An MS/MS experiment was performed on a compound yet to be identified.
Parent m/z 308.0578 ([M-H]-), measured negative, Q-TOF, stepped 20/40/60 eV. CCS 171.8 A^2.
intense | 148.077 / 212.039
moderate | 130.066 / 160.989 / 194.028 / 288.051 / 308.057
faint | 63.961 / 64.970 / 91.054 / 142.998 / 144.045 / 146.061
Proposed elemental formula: C12H14F3NO3S. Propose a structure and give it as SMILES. O=S(=O)(CCC(F)(F)F)NC1c2ccccc2CC1O. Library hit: 3,3,3-trifluoro-N-[(1S,2R)-2-hydroxy-2,3-dihydro-1H-inden-1-yl]propane-1-sulfonamide.
